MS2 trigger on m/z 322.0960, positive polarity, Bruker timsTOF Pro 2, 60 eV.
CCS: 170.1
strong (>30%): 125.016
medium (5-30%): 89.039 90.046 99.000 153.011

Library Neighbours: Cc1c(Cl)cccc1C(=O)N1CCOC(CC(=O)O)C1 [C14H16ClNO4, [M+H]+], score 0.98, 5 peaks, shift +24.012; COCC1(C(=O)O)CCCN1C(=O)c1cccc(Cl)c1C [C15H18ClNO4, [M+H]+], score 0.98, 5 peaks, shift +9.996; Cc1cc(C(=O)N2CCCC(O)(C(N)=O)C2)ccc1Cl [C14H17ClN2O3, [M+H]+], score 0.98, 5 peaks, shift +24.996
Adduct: [M+H]+
Neutral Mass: 321.0880
Formula: C15H16ClN3O3
Fragments: 153.011 C8H6ClO+, 125.016 C7H6Cl+, 90.046 C7H6+, 89.039 C7H5+
Groups: amide, benzene ring, pyrazole, aryl chloride
Smiles: Cc1c(Cl)cccc1C(=O)NC1COCC1Oc1cn[nH]c1
